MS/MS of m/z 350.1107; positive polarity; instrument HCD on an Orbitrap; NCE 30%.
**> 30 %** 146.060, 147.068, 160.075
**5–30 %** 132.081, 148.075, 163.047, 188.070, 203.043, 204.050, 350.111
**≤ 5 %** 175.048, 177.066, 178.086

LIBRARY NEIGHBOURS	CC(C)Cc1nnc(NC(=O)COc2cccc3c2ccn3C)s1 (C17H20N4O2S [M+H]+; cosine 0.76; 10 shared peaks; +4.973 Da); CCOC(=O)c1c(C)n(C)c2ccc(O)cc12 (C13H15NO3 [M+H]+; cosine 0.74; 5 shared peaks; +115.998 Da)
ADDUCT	[M+H]+
CANDIDATE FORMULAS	C11H16FN5O7 (+0.1 ppm), C17H14F3N3O2 (-1.1 ppm), C12H26ClFNO3PS (-2.7 ppm), C10H14F3N9S (-3.1 ppm), C12H23ClF2NO4P (+3.7 ppm); 45 CHNOPSFCl formulas within 5 ppm
FORMULA	C17H14F3N3O2
PRECURSOR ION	C17H15F3N3O2+
FRAGMENTS	160.075 C10H10NO+, 147.068 C9H9NO+, 146.060 C9H8NO+
SMILES	Cn1ccc2c(OCC(=O)Nc3ccc(C(F)(F)F)nc3)cccc21
NAME	EiM08-38345
